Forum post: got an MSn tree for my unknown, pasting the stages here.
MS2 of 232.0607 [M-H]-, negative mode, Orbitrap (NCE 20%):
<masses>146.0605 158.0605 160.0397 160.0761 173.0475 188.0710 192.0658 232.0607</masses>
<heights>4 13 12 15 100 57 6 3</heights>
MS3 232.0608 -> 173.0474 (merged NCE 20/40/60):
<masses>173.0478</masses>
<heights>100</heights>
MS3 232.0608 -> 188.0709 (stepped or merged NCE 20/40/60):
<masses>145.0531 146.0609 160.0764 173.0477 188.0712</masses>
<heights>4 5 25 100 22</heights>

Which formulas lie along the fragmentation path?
C12H10NO4- -(C2H3O2)-> C10H7NO2-
C12H10NO4- -(CO2)-> C11H10NO2-
1. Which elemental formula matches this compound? C12H11NO4
2. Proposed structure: Cc1ccc2c(c1)C(=O)N(C(C)C(=O)O)C2=O
